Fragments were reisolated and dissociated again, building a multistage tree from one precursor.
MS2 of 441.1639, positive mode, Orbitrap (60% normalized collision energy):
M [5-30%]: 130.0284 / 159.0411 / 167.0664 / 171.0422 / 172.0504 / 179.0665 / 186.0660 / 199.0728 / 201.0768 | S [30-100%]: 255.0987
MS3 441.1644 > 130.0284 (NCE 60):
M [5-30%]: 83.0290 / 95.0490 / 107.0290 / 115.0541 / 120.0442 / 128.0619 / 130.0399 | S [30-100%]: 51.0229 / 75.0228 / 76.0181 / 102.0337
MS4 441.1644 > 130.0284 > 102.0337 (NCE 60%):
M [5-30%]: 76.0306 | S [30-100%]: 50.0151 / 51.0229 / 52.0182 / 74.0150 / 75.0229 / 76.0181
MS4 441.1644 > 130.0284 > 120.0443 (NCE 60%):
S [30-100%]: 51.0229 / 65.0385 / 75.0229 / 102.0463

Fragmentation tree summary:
C22H20F3N6O+ -(C14H16F3N5)-> C8H4NO+ -(CO)-> C7H4N+
1. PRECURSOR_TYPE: [M+H]+
2. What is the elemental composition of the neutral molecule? C22H19F3N6O
3. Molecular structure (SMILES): Cn1c(-c2n[nH]c(=O)c3ccccc23)nnc1N1CCC(c2ccc(C(F)(F)F)cc2)C1
